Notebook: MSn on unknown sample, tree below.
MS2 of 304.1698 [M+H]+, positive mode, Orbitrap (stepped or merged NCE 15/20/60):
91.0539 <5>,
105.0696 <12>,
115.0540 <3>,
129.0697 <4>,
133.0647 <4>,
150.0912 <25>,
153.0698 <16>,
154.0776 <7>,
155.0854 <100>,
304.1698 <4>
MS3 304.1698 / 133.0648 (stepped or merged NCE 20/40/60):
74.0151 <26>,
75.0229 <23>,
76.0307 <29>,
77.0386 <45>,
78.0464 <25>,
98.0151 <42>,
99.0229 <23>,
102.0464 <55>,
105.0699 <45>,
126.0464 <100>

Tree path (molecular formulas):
C21H22NO+, minus C12H13N gives C9H9O+
{"formula": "C21H21NO", "smiles": "CC(NC(=O)CCc1ccccc1)c1ccc2ccccc2c1"}
